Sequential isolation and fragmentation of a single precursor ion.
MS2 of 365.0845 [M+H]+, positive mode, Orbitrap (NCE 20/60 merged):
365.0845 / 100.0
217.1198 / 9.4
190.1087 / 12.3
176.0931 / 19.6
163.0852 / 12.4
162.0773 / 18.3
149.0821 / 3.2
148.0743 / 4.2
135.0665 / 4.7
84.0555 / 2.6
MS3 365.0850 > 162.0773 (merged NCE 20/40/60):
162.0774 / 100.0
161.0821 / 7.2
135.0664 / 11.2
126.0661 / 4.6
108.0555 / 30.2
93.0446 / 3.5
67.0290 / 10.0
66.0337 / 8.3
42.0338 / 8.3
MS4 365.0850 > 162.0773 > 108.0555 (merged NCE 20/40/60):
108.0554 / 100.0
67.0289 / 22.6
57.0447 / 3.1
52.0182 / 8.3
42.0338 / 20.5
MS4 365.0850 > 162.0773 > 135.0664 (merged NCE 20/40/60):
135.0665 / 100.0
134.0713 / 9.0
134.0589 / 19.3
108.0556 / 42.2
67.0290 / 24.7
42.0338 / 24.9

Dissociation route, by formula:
C14H17N6O2S2+ -(C7H9NO2S2)-> C7H8N5+ -(C2H2N2)-> C5H6N3+
C14H17N6O2S2+ -(C7H9NO2S2)-> C7H8N5+ -(CHN)-> C6H7N4+
1. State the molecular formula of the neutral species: C14H16N6O2S2
2. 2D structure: Cc1nnc2cc(N3CCN(S(=O)(=O)c4cccs4)CC3)cnn12
3. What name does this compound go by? 1-{3-METHYL-[1,2,4]TRIAZOLO[4,3-B]PYRIDAZIN-7-YL}-4-(THIOPHENE-2-SULFONYL)PIPERAZINE
